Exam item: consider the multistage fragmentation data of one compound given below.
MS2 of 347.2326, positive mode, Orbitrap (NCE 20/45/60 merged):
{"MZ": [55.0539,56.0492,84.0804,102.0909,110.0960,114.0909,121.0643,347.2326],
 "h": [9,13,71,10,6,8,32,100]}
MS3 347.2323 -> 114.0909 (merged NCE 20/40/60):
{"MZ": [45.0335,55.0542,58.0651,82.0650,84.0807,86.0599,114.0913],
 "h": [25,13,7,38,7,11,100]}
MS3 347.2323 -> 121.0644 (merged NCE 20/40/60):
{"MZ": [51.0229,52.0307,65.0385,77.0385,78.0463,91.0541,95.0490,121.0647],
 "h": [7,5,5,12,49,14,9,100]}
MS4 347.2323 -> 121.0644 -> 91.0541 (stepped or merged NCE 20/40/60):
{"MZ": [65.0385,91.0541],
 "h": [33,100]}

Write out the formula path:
C20H31N2O3+ -(C14H19NO2)-> C6H12NO+
C20H31N2O3+ -(C12H22N2O2)-> C8H9O+ -(CH2O)-> C7H7+
Which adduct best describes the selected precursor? [M+H]+
Chemical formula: C20H30N2O3
Structure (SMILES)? COc1ccc(CCC(=O)N2CCC(N3CCC(OC)C3)CC2)cc1
